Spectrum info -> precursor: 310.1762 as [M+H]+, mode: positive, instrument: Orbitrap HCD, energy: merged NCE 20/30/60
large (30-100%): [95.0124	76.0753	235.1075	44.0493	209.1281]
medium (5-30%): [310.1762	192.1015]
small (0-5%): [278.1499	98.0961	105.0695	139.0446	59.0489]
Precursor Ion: C15H24N3O4+
Fragments: 235.1075 C12H15N2O3+, 209.1281 C11H17N2O2+, 95.0124 C5H3O2+, 76.0753 C3H10NO+, 44.0493 C2H6N+
Formula: C15H23N3O4
Smiles: c1cc(C(=O)N2CCC(CNC(=O)NCCOC)CC2)co1
